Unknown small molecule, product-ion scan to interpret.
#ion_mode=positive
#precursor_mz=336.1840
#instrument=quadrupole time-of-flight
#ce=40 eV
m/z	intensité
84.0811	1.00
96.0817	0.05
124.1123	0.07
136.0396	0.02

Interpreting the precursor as [M+H]+ gives M = 336.1840 - 1.0073, i.e. 335.1767 Da.
Elemental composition C18H26ClN3O (+0.8 ppm, RDBE 7), picked from 27 formulas within 10 ppm.
Reading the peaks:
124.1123 C8H14N+, loss of C10H13ClN2O
96.0817 C6H10N+, loss of C12H17ClN2O
84.0811 C5H10N+, loss of C13H17ClN2O
Proposed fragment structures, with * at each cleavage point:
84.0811 *CN1CCCC1
Identified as O=C(CCN1CCC(CN2CCCC2)C1)Nc1ccc(Cl)cc1 (molecular formula C18H26ClN3O).
